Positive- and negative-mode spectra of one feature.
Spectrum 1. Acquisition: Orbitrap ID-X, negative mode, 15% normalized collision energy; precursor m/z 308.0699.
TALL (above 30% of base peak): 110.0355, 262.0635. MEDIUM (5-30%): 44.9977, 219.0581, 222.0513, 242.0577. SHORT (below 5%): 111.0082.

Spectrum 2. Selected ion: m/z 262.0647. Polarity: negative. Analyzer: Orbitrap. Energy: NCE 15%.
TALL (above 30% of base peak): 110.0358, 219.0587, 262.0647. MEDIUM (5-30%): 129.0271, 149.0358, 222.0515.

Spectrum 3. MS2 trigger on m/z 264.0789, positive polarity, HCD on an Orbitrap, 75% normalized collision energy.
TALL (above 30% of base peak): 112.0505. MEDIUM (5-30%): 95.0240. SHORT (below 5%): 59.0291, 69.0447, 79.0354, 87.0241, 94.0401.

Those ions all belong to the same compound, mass 263.0717 from 308.0699 as [M+HCOO]-; 263.0720 from 262.0647 as [M-H]-; 263.0716 from 264.0789 as [M+H]+.
Formula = C9H11F2N3O4
Fragments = from the [M+H]+ precursor, 112.0505 C4H6N3O+; 95.0240 C4H3N2O+; 87.0241 C4H4FO+; 69.0447 C3H5N2+; 59.0291 C3H4F+
Class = Pyrimidine nucleosides / Pyrimidine 2-deoxyribonucleosides
Smiles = C1(F)(F)C(O)C(CO)OC1n1ccc(N)nc1=O
Name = gemcitabine
Main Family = Trichocomaceae
